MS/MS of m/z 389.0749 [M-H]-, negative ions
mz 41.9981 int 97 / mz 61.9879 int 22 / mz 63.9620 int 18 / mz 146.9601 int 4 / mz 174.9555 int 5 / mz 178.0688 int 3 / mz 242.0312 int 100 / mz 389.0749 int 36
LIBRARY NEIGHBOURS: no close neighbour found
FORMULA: C17H18N4O3S2
SMILES: O=S(=O)(NC1(c2nc(-c3cccnc3)no2)CCCCC1)c1cccs1
INSTRUMENT: Orbitrap ID-X
COLLISION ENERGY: NCE 20/30/60 merged
